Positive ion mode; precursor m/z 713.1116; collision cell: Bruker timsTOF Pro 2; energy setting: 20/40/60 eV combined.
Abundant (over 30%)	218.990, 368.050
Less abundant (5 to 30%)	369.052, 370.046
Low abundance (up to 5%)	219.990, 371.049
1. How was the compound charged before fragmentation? [2M+Na]+
2. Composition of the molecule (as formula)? C16H15N3O2S2
3. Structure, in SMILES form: n1nc(SC(C(=O)OC)c2ccccc2)n(C)c1-c1cccs1
